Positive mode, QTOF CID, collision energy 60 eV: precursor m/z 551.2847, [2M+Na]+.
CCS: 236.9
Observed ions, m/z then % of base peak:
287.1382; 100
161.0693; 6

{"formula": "C14H20N2O3", "groups": "amide, methoxy, pyridine", "smiles": "COc1cccnc1N(C)C(=O)CC1CCCCO1"}
